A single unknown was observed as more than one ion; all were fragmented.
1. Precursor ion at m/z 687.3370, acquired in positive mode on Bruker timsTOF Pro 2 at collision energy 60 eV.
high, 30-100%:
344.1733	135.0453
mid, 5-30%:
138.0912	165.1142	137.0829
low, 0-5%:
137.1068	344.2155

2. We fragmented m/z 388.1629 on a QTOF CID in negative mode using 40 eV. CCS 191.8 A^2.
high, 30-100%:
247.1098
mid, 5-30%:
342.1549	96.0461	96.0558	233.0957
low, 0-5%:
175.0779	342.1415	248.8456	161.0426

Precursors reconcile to 343.1649 from 687.3370 as [2M+H]+, 343.1647 from 388.1629 as [M+HCOO]-.
{"formula": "C17H21N5O3", "fragments": "from the [2M+H]+ precursor, 344.1733 C17H22N5O3+, 165.1142 C8H13N4+, 137.0829 C6H9N4+, 135.0453 C8H7O2+", "smiles": "O=C(NCc1ccc2c(c1)OCO2)C(C)N1CCn2c(C)nnc2C1"}
